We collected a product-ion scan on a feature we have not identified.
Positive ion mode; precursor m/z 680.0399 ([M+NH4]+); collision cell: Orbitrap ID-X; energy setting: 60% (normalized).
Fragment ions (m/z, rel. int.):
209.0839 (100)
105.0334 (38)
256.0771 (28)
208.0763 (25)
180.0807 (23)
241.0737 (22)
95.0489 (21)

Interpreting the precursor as [M+NH4]+ gives M = 680.0399 - 18.0338, i.e. 662.0061 Da.
Elemental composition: C25H14BrF11N2O2, -0.3 ppm, RDBE 14.
Product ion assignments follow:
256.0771 C15H11FNO2+, loss of C10H7BrF10N2
209.0839 C14H11NO+, loss of C11H7BrF11N2O
180.0807 C13H10N+, loss of C12H8BrF11N2O2
105.0334 C7H5O+, loss of C18H13BrF11N3O; benzoyl
Interpreted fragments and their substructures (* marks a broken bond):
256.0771 *C(=O)c1cccc(N(C)C(=O)c2ccccc2)c1F
209.0839 *c1cccc(N(C)C(=O)c2ccccc2)c1*
105.0334 *C(=O)c1ccccc1
Our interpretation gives broflanilide (C25H14BrF11N2O2): CN(C(=O)c1ccccc1)c1cccc(C(=O)Nc2c(Br)cc(C(F)(C(F)(F)F)C(F)(F)F)cc2C(F)(F)F)c1F
